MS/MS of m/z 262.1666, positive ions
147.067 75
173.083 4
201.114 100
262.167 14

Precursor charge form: [M+H]+. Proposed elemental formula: C13H19N5O. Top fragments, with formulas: 201.114 C11H13N4+; 173.083 C9H9N4+; 147.067 C7H7N4+. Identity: 2-amino-6-{4-[(2-hydroxyethyl)amino]piperidin-1-yl}pyridine-3-carbonitrile. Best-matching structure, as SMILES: N#Cc1ccc(N2CCC(NCCO)CC2)nc1N. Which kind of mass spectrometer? Bruker timsTOF Pro 2. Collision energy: 20 eV. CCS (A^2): 162.5.
